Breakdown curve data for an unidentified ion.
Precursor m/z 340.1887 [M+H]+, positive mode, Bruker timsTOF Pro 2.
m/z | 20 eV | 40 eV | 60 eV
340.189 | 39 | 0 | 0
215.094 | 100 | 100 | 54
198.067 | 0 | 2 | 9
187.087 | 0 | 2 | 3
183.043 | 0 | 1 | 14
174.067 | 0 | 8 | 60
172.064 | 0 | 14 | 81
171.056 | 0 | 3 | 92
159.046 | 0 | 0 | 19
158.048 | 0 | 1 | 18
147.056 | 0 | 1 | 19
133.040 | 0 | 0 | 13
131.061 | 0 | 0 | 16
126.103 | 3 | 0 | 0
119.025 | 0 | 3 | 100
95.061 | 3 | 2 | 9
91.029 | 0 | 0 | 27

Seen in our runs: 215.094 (C11H11N4O+) tops the low-energy scan, 119.025 (C6H3N2O+) tops the high-energy scan.
1. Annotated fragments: 215.094 C11H11N4O+, 147.056 C8H7N2O+, 133.040 C7H5N2O+, 119.025 C6H3N2O+, 91.029 C5H3N2+
2. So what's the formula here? C17H21N7O
3. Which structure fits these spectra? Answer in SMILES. Cc1cc(C)nn1-c1ccc(NC(=O)N(C)Cc2cnn(C)c2)cn1
